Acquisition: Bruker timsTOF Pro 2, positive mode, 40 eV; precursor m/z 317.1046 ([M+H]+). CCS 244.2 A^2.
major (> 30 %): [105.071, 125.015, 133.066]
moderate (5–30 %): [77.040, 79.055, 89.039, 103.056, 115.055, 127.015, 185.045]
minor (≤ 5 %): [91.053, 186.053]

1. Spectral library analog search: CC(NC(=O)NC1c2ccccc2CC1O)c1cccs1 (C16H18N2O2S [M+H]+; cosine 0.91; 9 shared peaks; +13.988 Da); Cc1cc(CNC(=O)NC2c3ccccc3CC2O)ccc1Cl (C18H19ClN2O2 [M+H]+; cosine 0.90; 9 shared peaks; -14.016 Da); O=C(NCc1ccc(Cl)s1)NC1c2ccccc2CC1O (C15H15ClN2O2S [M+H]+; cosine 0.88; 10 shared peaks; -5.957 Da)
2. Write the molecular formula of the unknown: C17H17ClN2O2
3. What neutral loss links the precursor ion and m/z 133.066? C8H9ClN2O
4. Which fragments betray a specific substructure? 125.015 = chlorobenzyl, 91.053 = benzyl/tropylium, 77.040 = phenyl
5. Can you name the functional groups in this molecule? alcohol, urea, benzene ring, aryl chloride
6. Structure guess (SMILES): O=C(NCc1cccc(Cl)c1)NC1c2ccccc2CC1O
